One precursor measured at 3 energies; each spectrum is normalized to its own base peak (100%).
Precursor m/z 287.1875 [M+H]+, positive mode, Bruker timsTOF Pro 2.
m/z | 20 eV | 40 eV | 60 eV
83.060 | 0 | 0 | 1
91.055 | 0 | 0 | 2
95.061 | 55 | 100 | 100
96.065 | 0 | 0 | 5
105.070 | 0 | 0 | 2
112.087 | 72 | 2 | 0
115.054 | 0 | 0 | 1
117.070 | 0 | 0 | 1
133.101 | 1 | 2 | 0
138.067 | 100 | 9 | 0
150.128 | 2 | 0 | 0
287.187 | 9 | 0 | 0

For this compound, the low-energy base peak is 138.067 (C6H8N3O+) and the high-energy base peak is 95.061 (C5H7N2+).
{"fragments": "138.067 C6H8N3O+, 112.087 C5H10N3+, 95.061 C5H7N2+", "formula": "C16H22N4O", "smiles": "Cc1cc(C)cc(CCNC(=O)NCc2nccn2C)c1"}
